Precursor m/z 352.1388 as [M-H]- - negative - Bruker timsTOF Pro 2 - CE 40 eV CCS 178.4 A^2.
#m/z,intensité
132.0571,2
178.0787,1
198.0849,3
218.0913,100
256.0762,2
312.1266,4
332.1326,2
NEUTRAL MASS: 353.1463
CANDIDATE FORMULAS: C16H26F3NS2 (+0.6 ppm), C16H18F3N5O (-0.8 ppm), C16H24ClN5S (+5.6 ppm); 59 CHNOPSFCl formulas within 10 ppm
FORMULA: C16H18F3N5O
SMILES: O=C(c1c[nH]nc1C1CC1)N1CCCC(c2ncc(C(F)(F)F)[nH]2)C1
